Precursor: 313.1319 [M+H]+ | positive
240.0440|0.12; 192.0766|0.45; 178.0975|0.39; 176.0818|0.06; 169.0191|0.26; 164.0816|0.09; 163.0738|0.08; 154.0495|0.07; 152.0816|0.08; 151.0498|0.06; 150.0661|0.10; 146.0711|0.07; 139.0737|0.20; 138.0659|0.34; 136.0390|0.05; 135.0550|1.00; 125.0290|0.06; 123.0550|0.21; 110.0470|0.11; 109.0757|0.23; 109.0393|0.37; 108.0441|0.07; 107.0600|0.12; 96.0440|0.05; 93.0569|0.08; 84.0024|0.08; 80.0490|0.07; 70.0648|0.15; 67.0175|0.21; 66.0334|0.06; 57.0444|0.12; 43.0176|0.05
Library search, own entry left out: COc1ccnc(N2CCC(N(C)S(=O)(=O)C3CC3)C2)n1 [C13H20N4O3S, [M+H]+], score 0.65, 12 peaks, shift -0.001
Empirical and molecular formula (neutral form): C13H20N4O3S
Main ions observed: 240.0440 C9H10N3O3S+; 178.0975 C9H12N3O+; 70.0648 C4H8N+
Ring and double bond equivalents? 6
Please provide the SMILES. CCC(C)NS(=O)(=O)c1c(C)[nH]c(C)c1-c1nnc(C)o1
Identify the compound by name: N-(BUTAN-2-YL)-2,5-DIMETHYL-4-(5-METHYL-1,3,4-OXADIAZOL-2-YL)-1H-PYRROLE-3-SULFONAMIDE
MS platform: Orbitrap ID-X
Collision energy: NCE 60
